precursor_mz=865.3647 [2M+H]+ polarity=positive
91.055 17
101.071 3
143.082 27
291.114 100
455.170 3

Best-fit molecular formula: C24H24N4O4
Peaks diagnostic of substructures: 91.055 = benzyl/tropylium
Putative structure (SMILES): CC(=O)N1CC(NC(=O)C23CCC(=O)N2c2ccccc2C(=O)N3Cc2ccccc2)C1
Instrument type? Bruker timsTOF Pro 2
Collision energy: 60 eV
CCS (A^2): 276.1
